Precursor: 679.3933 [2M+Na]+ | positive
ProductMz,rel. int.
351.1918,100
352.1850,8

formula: C17H24N6O
groups: urea, pyrazole
smiles: n1cc2c(n1C)CC(C)(C)CN(C(=O)NCCc1cnccn1)C2
instrument: Bruker timsTOF Pro 2
collision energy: stepped 20/40/60 eV
ccs: 255.5
